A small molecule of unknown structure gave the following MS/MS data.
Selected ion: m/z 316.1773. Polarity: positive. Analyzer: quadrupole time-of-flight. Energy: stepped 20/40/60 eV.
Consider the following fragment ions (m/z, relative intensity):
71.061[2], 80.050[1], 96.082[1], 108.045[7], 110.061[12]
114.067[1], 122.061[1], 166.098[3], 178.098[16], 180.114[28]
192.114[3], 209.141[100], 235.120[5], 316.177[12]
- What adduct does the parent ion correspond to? [M+H]+
- Identify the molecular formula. C16H21N5O2
- Give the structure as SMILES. Cc1cc[nH]c1C(=O)N1CCC(c2cc(O)nc(N(C)C)n2)C1
- What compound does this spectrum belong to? 2-(dimethylamino)-6-[1-(3-methyl-1H-pyrrole-2-carbonyl)pyrrolidin-3-yl]pyrimidin-4-ol
